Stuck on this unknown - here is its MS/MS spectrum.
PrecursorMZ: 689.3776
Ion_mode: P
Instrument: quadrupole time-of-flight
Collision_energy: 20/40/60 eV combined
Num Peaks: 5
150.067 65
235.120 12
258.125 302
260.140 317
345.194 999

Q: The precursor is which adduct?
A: [2M+H]+
Q: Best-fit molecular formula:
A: C18H24N4O3
Q: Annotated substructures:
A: tertiary amine, pyridine, morpholine
Q: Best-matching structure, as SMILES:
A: O=c1[nH]cc(CN2CCOCC2)cc1-c1noc(C2CCCCC2)n1
Q: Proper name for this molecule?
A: 3-(5-cyclohexyl-1,2,4-oxadiazol-3-yl)-5-[(morpholin-4-yl)methyl]-1,2-dihydropyridin-2-one
